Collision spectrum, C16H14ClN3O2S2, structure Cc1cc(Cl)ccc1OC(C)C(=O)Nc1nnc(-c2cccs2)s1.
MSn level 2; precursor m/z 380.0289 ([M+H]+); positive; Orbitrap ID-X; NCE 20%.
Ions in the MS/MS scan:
{130.019, 9; 169.042, 5; 182.992, 7; 184.000, 25; 210.016, 52; 238.011, 2; 239.018, 100; 380.029, 74}
